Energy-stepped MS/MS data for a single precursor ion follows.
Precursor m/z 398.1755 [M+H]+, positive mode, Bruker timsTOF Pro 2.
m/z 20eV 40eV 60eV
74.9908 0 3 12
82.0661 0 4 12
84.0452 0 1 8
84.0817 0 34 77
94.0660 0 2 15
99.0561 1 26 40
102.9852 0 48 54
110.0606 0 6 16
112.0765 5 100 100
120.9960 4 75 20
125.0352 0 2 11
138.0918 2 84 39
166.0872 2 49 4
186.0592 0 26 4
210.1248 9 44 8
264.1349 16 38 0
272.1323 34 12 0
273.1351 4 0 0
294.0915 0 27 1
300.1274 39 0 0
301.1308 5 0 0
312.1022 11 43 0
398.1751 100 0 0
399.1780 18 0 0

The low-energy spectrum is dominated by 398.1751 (C18H28N3O5S+), the high-energy spectrum by 112.0765 (C6H10NO+).
{"fragments": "312.1022 C13H18N3O4S+, 300.1274 C14H22NO4S+, 294.0915 C13H16N3O3S+, 272.1323 C13H22NO3S+, 264.1349 C13H18N3O3+, 210.1248 C10H16N3O2+, 186.0592 C8H12NO2S+, 166.0872 C9H12NO2+", "formula": "C18H27N3O5S", "smiles": "C(=O)(Nc1cc(C)on1)C1CCN(C(=O)CCS(=O)(=O)C2CCCC2)CC1"}
